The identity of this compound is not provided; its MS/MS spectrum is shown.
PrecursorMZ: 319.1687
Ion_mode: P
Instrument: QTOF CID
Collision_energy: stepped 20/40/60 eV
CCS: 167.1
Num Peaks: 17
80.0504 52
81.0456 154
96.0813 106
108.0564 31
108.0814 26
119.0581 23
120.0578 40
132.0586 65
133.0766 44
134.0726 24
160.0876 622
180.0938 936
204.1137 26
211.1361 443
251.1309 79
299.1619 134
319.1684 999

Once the [M+H]+ adduct is accounted for, M = 319.1687 - 1.0073 = 318.1614 Da.
Elemental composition C15H19FN6O (+3.1 ppm, RDBE 9), picked from 33 formulas within 10 ppm.
My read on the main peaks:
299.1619 C15H19N6O+, loss of hydrogen fluoride (FH)
251.1309 C12H16FN4O+, loss of C3H4N2
211.1361 C10H16FN4+, loss of C5H4N2O
180.0938 C9H11FN3+, loss of C6H9N3O
96.0813 C6H10N+, loss of C9H10FN5O
Putative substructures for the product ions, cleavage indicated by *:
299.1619 *C1CC(CN(C)C(=O)Cn2cccn2)N(c2cccnn2)C1
251.1309 *CC(=O)N(C)CC1CC(F)CN1c1cccnn1
211.1361 *N(C)CC1CC(F)CN1c1cccnn1
180.0938 *CC1CC(F)CN1c1cccnn1
Record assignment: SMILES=CN(CC1CC(F)CN1c1cccnn1)C(=O)Cn1cccn1; formula=C15H19FN6O
